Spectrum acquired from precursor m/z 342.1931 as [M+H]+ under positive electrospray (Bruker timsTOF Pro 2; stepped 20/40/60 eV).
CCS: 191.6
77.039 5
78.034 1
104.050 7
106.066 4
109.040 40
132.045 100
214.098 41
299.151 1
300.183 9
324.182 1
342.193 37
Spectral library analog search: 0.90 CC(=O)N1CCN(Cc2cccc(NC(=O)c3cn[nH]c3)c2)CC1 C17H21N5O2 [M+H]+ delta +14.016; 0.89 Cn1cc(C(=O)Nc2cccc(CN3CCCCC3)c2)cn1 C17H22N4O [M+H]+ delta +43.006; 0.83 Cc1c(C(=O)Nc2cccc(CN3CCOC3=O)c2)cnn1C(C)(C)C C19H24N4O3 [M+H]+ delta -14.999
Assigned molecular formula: C18H23N5O2
What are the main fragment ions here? 300.183 C16H22N5O+, 214.098 C12H12N3O+, 132.045 C8H6NO+, 109.040 C5H5N2O+, 106.066 C7H8N+, 104.050 C7H6N+, 77.039 C6H5+
Elucidated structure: C1CN(Cc2cccc(NC(=O)c3cnn(C)c3)c2)CCN1C(C)=O
